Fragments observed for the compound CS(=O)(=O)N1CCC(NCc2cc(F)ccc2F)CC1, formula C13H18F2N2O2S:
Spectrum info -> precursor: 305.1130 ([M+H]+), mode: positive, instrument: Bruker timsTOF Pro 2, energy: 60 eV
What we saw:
(78.9849,21) [CH3O2S+]
(82.0654,54) [C5H8N+]
(84.0811,408) [C5H10N+]
(101.0201,129)
(107.0294,101) [C7H4F+]
(108.0117,20) [C2H6NO2S+]
(127.0361,1000) [C7H5F2+]
